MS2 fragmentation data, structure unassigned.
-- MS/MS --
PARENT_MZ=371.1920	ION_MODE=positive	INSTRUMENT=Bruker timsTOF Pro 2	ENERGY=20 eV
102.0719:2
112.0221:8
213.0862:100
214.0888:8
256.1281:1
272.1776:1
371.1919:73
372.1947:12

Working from [M+H]+: M = 371.1920 - 1.0073 = 370.1847 Da.
Of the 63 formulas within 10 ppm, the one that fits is C17H27FN4O2S (+2.3 ppm, RDBE 6).
The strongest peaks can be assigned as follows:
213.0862 C10H14FN2S+, loss of C7H14N2O2
112.0221 C5H6NS+, loss of C12H22FN3O2
Answer: C17H27FN4O2S, Cc1ncsc1CN1CC(F)CC1CN(C)CC(=O)N1CCOCC1
